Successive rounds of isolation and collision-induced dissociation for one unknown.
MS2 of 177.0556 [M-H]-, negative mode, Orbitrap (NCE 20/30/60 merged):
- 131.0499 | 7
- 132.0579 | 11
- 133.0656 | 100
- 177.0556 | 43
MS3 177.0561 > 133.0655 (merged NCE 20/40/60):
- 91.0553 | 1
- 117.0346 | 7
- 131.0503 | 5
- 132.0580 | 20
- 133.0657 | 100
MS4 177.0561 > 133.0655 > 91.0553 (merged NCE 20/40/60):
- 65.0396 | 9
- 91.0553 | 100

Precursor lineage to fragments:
C10H9O3- -(CO2)-> C9H9O- -(C2H2O)-> C7H7-
1. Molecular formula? C10H10O3
2. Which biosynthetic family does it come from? Polyketides / Cyclic polyketides / Phthalide derivatives
3. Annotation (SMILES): O1C(=O)c2cc(O)ccc2C1CC
4. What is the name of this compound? 3-ethyl-6-hydroxyphthalide
5. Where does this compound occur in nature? Curvularia lunata
